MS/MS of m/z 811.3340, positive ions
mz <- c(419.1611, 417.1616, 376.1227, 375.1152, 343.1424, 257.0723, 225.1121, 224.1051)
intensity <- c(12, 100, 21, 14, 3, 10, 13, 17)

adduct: [2M+Na]+
formula: C23H26N2O2S
fragments: 343.1424 C20H20N2NaO2+; 257.0723 C12H14N2NaOS+; 224.1051 C13H15NNaO+
groups: amide, thioether, benzene ring, piperidine
smiles: C=CCSc1ccccc1NC(=O)C1CCCN(C(=O)c2ccc(C)cc2)C1
instrument: Bruker timsTOF Pro 2
collision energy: 60 eV
ccs: 284.5
